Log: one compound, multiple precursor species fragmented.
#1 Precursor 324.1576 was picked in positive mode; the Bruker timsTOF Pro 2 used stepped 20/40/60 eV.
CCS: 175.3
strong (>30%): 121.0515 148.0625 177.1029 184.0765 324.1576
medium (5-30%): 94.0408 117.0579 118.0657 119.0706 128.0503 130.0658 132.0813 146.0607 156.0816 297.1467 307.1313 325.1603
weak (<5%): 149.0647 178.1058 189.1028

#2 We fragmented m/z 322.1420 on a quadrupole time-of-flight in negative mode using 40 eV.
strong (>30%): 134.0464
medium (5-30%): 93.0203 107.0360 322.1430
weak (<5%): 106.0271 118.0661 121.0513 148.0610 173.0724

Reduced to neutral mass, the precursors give 323.1503 from 324.1576 as [M+H]+; 323.1493 from 322.1420 as [M-H]-.
- Empirical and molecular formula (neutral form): C16H17N7O
- Which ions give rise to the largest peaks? from the [M-H]- precursor, 173.0724 C10H9N2O-, 134.0464 C5H4N5-, 121.0513 C5H5N4-, 118.0661 C8H8N-
- Please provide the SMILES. CN1C(=O)CC(CNc2nccn3cnnc23)C1c1cccnc1
